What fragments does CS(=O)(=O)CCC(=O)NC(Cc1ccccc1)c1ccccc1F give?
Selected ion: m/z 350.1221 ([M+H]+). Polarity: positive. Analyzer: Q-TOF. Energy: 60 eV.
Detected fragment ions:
INTENSE (over 30%):
178.0782 [C14H10+] / 121.0452 [C8H6F+] / 101.0388 [C8H5+] / 183.0612 / 103.0544 [C8H7+] / 184.0684
MODERATE (5 to 30%):
77.0385 [C6H5+] / 177.0708 [C11H10FO+] / 197.0763 [C14H10F+] / 196.0690 [C14H9F+]
CCS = 178.1
